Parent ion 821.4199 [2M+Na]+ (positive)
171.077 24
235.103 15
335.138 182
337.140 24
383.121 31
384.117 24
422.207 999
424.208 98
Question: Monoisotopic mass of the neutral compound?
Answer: 399.2158
Question: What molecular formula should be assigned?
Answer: C22H29N3O4
Question: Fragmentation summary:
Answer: 335.138 C18H20N2NaO3+
Question: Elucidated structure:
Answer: COc1ccc2ccccc2c1CNC(=O)N1CCCC(O)(CC(=O)N(C)C)C1
Question: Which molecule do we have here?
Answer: 3-[(dimethylcarbamoyl)methyl]-3-hydroxy-N-[(2-methoxynaphthalen-1-yl)methyl]piperidine-1-carboxamide
Question: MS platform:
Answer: Bruker timsTOF Pro 2
Question: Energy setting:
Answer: 60 eV
Question: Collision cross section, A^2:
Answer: 262.3
